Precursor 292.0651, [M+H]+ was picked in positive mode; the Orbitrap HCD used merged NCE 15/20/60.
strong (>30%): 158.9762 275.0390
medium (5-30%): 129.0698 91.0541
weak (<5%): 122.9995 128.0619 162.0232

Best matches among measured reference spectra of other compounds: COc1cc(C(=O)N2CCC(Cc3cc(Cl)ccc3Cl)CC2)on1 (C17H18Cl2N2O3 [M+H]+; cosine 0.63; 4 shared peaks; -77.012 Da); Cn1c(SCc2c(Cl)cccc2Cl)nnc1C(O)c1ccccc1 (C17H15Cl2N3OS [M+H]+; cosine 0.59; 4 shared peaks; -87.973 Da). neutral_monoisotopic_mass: 291.0582. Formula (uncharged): C16H15Cl2N. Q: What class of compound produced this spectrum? Tetralins. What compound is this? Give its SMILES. NC1CCC(c2ccc(Cl)c(Cl)c2)c2ccccc21. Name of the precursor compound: Dasotraline.
